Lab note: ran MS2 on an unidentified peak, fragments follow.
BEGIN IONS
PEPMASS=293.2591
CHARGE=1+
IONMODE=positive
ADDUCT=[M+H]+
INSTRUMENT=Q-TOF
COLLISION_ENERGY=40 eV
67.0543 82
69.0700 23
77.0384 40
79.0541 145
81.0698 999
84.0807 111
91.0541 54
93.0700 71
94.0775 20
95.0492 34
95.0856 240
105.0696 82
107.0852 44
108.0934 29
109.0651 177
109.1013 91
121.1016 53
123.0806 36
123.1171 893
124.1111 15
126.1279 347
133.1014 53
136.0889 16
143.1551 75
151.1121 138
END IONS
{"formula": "C18H32N2O", "smiles": "CC(C)=CC1C(C(=O)NC2CCN(C(C)C)CC2)C1(C)C", "name": "2,2-dimethyl-3-(2-methylprop-1-en-1-yl)-N-[1-(propan-2-yl)piperidin-4-yl]cyclopropane-1-carboxamide"}
